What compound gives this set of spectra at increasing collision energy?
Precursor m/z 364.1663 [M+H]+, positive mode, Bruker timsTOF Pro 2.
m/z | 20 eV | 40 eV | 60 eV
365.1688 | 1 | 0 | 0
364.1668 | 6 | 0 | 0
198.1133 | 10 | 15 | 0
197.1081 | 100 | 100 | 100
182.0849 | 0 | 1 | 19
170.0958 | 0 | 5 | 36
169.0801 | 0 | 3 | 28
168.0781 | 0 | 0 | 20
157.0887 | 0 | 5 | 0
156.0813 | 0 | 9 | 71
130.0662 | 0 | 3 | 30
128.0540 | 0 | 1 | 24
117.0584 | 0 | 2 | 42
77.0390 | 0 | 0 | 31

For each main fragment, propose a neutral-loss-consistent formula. 197.1081 C13H13N2+, 182.0849 C12H10N2+, 77.0390 C6H5+. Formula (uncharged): C21H21N3O3. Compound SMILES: c1(OCc2nn(-c3ccccc3)c3c2CCC3)ccc(OCC(N)=O)cc1.
